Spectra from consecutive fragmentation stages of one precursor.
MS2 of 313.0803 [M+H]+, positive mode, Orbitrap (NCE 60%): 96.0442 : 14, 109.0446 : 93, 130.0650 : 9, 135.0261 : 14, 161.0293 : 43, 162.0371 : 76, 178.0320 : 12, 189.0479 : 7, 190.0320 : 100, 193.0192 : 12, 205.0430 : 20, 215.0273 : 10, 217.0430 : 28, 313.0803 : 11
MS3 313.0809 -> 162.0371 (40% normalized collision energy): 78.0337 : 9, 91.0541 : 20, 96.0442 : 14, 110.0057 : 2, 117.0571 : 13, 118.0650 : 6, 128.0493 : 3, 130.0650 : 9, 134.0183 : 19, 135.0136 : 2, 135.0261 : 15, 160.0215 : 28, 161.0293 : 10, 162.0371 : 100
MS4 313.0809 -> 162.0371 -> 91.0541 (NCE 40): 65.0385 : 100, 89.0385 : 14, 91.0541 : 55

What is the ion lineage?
C17H14FN2OS+ -(C8H6FNO)-> C9H8NS+ -(C2HNS)-> C7H7+
Give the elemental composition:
C17H13FN2OS
Connectivity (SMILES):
O=C(NCc1ccc(F)cc1)c1ccc(-c2ccsc2)nc1
Proper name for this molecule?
N-[(4-FLUOROPHENYL)METHYL]-6-(THIOPHEN-3-YL)PYRIDINE-3-CARBOXAMIDE
